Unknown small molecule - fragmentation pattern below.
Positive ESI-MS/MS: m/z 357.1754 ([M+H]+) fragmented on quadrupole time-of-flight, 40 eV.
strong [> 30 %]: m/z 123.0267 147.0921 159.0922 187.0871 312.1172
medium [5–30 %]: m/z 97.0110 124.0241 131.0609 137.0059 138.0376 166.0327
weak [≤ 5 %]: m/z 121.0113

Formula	C19H24N4OS
Groups	amide, tertiary amine, benzene ring, thiophene, imidazole
Name	N-[2-(dimethylamino)-2-(thiophen-2-yl)ethyl]-2-(2-ethyl-1H-1,3-benzodiazol-1-yl)acetamide
Smiles	CCc1nc2ccccc2n1CC(=O)NCC(c1cccs1)N(C)C
